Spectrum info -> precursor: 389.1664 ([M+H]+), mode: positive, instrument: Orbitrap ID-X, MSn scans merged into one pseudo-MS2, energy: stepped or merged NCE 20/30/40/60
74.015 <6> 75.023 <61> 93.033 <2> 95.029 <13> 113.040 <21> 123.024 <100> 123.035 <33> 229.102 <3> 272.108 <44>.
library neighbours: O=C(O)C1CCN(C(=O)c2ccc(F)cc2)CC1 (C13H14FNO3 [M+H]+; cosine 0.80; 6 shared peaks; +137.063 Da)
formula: C24H21FN2O2
smiles: c1ccc2[nH]cc(C(CNC(=O)c3ccccc3F)c3ccc(OC)cc3)c2c1
name: 2-fluoro-N-[2-(1H-indol-3-yl)-2-(4-methoxyphenyl)ethyl]benzamide
